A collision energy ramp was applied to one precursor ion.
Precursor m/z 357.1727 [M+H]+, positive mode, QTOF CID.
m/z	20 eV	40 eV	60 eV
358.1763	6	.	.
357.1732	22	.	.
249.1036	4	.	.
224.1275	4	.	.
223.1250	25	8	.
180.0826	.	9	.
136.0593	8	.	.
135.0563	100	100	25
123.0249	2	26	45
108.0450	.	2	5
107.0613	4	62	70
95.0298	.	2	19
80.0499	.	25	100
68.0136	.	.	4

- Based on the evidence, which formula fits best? C19H21FN4O2
- Annotated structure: Fc1ccc(C(=O)N2CCCN(C(=O)c3c[nH]nc3C3CC3)CC2)cc1
